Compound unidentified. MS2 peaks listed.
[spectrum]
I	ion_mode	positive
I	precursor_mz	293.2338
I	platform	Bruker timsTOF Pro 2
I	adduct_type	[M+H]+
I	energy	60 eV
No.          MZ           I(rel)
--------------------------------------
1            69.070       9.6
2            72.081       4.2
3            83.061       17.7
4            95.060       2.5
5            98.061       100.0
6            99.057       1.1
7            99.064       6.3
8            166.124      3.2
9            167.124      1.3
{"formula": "C16H28N4O", "smiles": "Cc1cnn(CCC(=O)N(CCN(C)C)C2CCCC2)c1"}
